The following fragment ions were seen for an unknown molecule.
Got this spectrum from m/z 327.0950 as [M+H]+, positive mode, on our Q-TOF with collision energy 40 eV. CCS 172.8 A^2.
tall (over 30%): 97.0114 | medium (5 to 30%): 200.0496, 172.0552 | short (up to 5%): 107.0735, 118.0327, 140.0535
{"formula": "C13H18N4O2S2", "smiles": "COCCn1cnnc1SCC(=O)N(C)Cc1cccs1"}
